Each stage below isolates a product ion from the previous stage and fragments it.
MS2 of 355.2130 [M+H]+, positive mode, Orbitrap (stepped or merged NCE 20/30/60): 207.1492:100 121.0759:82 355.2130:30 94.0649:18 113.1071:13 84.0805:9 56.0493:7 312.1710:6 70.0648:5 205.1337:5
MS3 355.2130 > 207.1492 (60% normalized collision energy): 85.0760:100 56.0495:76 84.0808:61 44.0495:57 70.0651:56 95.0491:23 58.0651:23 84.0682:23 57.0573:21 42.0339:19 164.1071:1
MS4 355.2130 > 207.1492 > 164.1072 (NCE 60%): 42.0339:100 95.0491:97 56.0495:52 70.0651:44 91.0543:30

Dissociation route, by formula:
C20H27N4O2+ -(C8H8N2O)-> C12H19N2O+ -(C2H5N)-> C10H14NO+
1. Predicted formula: C20H26N4O2
2. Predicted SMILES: O=C(C1CCc2[nH]ncc2C1)N1CCN(CCOc2ccccc2)CC1
